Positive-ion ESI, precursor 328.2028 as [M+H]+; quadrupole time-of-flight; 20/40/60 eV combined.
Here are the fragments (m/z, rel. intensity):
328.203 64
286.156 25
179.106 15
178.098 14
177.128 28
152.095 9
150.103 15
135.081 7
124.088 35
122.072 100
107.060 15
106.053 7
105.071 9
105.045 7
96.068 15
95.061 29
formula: C19H25N3O2
smiles: Cc1ccc(C(C)C)c(OC(C)C(=O)N2CCc3[nH]ncc3C2)c1
